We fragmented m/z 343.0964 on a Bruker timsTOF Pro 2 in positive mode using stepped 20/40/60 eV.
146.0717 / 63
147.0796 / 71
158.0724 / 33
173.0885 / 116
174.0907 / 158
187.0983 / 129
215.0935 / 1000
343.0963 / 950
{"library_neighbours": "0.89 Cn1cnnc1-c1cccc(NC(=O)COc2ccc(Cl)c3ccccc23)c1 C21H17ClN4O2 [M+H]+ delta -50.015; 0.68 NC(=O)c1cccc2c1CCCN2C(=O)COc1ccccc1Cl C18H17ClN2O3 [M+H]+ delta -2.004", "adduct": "[M+H]+", "formula": "C17H15ClN4O2", "precursor_ion": "C17H16ClN4O2+", "fragments": "215.0935 C11H11N4O+, 187.0983 C10H11N4+, 146.0717 C8H8N3+", "groups": "amide, benzene ring, aryl chloride", "smiles": "Cn1cnnc1-c1cccc(NC(=O)COc2ccccc2Cl)c1", "name": "2-(2-chlorophenoxy)-N-[3-(4-methyl-4H-1,2,4-triazol-3-yl)phenyl]acetamide"}
